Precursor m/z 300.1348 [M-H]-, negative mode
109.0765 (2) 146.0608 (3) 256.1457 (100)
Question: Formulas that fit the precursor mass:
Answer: C16H19N3O3 (-1.9 ppm), C9H25ClN5O2P (-4.5 ppm), C11H25ClFN3OS (+9.9 ppm); 28 CHNOPSFCl formulas within 10 ppm
Question: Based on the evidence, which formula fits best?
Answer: C16H19N3O3
Question: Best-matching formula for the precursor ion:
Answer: C16H18N3O3-
Question: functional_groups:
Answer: carboxylic acid, amide, benzene ring, pyrazole
Question: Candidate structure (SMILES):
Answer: CCCn1nccc1C(=O)Nc1cccc(C(C)C(=O)O)c1
Question: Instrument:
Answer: Bruker timsTOF Pro 2
Question: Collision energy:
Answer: 20 eV
Question: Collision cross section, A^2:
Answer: 196.7
